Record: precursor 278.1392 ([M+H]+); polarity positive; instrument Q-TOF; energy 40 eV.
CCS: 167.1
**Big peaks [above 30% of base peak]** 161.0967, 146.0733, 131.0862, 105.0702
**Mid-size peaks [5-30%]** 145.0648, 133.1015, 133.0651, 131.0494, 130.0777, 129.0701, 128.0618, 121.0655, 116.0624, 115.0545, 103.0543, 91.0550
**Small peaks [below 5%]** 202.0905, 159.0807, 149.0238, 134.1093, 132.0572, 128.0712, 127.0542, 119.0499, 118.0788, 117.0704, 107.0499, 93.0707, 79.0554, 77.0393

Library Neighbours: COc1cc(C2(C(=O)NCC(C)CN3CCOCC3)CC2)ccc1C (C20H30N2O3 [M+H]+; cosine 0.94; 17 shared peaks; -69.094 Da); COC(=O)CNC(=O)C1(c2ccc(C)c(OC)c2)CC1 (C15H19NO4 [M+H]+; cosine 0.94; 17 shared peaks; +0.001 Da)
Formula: C15H19NO4
Precursor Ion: C15H20NO4+
Fragments: 161.0967 C11H13O+; 146.0733 C10H10O+; 131.0862 C10H11+; 131.0494 C9H7O+; 105.0702 C8H9+
Smiles: COc1cc(C2(C(=O)NCCC(=O)O)CC2)ccc1C
